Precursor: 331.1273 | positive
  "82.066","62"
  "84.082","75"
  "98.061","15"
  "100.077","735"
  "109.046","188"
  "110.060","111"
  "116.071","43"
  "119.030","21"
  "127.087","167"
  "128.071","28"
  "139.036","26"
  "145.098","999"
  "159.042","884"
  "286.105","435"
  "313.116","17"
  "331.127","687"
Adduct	[M+H]+
Formula	C15H17F3N2O3
Fragments	286.105 C14H15F3NO2+, 159.042 C8H6F3+, 145.098 C6H13N2O2+, 127.087 C6H11N2O+, 110.060 C6H8NO+, 100.077 C5H10NO+, 84.082 C5H10N+, 82.066 C5H8N+
Groups	amide; alcohol; benzene ring; piperidine; trifluoromethyl
Smiles	NC(=O)C1(O)CCCN(C(=O)Cc2ccc(C(F)(F)F)cc2)C1
Instrument	Bruker timsTOF Pro 2
Collision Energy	stepped 20/40/60 eV
Ccs	172.0
